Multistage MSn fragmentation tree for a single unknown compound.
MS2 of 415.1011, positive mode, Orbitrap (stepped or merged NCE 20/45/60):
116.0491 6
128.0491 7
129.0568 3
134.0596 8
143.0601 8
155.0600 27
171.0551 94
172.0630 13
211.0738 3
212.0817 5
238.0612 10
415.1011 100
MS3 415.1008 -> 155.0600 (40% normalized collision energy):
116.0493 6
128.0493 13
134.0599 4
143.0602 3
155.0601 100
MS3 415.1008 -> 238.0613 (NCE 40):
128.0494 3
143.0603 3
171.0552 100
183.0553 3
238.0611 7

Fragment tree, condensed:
C20H14F3N4O3+ -(C7H6F3NO)-> C13H8N3O2+
ADDUCT	[M+H]+
FORMULA	C20H13F3N4O3
SMILES	O=C(Cc1nnc(-c2ccc3ncccc3c2)o1)Nc1ccc(OC(F)(F)F)cc1
